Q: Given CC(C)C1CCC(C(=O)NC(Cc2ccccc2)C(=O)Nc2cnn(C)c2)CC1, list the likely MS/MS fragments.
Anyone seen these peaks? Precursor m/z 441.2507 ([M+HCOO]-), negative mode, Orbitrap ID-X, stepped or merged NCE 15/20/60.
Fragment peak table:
"Mass","I","assignment"
"41.9979","341","CNO-"
"44.9976","86",""
"96.0559","77","C4H6N3-"
"107.0116","48","C4HN3O-"
"121.0398","37","C6H5N2O-"
"122.0350","25","C5H4N3O-"
"145.0648","32","C10H9O-"
"151.0613","48","C6H7N4O-"
"168.1381","283",""
"175.0751","110",""
"211.0736","23",""
"226.0973","376","C13H12N3O-"
"395.2450","1000",""
